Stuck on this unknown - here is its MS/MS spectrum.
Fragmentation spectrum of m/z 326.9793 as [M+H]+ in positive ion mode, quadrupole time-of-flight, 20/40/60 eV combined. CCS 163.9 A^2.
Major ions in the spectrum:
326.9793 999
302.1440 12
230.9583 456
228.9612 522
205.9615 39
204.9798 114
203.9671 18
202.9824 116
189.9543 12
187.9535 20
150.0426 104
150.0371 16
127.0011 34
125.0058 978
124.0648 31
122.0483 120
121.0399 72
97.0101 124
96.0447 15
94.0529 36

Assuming [M+H]+, subtracting the adduct gives 326.9793 - 1.0073 = 325.9720 Da for the neutral.
Elemental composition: C12H11BrN2O2S, -1.3 ppm, RDBE 8.
Major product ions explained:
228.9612 C7H6BrN2O2+, loss of C5H6S
202.9824 C6H8BrN2O+, loss of C6H4OS
150.0426 C7H6N2O2+, loss of C5H6BrS
125.0058 C6H5OS+, loss of C6H7BrN2O
122.0483 C6H6N2O+, loss of C6H6BrOS
121.0399 C6H5N2O+, loss of C6H7BrOS
97.0101 C5H5S+, loss of C7H7BrN2O2
Pretty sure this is N-(5-bromo-1-methyl-6-oxo-1,6-dihydropyridin-3-yl)-3-methylthiophene-2-carboxamide, C12H11BrN2O2S, SMILES Cc1ccsc1C(=O)Nc1cc(Br)c(=O)n(C)c1.
